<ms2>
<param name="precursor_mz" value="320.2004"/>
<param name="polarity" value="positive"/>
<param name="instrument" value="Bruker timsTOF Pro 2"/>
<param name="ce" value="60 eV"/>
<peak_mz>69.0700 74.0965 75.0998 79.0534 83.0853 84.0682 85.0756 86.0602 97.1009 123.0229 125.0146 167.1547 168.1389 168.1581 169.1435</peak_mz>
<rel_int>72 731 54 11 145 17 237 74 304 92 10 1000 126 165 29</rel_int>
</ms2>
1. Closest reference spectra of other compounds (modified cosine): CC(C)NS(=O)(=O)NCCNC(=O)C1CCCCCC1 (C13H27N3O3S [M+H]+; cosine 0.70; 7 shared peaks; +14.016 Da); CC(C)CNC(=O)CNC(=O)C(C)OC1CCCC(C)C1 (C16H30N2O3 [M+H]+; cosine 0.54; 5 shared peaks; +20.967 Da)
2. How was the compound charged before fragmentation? [M+H]+
3. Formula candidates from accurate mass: C14H29N3O3S (+0.5 ppm), C14H26F5NO (-1.0 ppm), C15H22FN7 (+3.3 ppm), C9H24F3N7O2 (-3.9 ppm), C12H26FN7S (-7.3 ppm); 15 CHNOPSFCl formulas within 10 ppm
4. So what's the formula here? C14H29N3O3S
5. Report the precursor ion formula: C14H30N3O3S+
6. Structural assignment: CCN(CC)S(=O)(=O)NCCNC(=O)CC1CCCCC1
